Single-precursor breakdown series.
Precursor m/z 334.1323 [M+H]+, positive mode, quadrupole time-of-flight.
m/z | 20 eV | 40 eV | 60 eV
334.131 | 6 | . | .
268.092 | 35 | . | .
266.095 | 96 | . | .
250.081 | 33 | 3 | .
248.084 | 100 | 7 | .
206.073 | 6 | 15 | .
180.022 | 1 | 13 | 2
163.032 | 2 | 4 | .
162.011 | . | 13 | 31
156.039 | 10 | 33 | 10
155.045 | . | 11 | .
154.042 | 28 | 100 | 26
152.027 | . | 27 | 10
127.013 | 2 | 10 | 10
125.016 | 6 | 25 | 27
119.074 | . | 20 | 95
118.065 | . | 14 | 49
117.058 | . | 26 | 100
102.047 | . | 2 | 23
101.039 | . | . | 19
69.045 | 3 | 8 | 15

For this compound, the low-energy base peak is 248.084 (C14H15ClNO+) and the high-energy base peak is 117.058 (C8H7N+).
formula: C17H20ClN3O2
smiles: O=C(CC1(O)CCC1)NCC(c1ccc(Cl)cc1)n1ccnc1
